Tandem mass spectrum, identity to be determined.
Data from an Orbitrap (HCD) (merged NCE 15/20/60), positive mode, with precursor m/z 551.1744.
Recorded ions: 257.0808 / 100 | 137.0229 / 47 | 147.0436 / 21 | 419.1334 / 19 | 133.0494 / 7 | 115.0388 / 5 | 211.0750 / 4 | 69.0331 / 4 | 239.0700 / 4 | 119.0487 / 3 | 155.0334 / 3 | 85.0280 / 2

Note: [M+H]+ assumed; M = 551.1744 - 1.0073 = 550.1671 Da.
Within 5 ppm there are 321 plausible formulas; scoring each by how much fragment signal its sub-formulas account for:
C27H31FO9S -0.3 ppm, 100%
C23H22N10O7 -0.3 ppm, 100%
C26H30O13 -2.8 ppm, 100%
Candidate C26H30O13 preferred (-2.8 ppm, RDBE 12); candidates such as C23H22N10O7 achieve the same coverage only with more heteroatom kinds.
Diagnostic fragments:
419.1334 C21H23O9+, loss of an anhydropentose (C5H8O4)
257.0808 C15H13O4+, loss of C11H18O9
211.0750 C14H11O2+, loss of C12H20O11
147.0436 C9H7O2+, loss of C17H24O11; coumaroyl acylium
137.0229 C7H5O3+, loss of C19H26O10
133.0494 C5H9O4+, loss of C21H22O9
115.0388 C5H7O3+, loss of C21H24O10
The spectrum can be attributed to Licraside, C26H30O13, O=C(C=Cc1ccc(O)cc1)c1ccc(OC2OC(CO)C(O)C(O)C2OC2OCC(O)(CO)C2O)cc1O.
Natural-product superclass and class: Shikimates and Phenylpropanoids / Flavonoids
Taxa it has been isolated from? Glycyrrhiza uralensis, Glycyrrhiza inflata, Glycyrrhiza glabra, Glycyrrhiza aspera
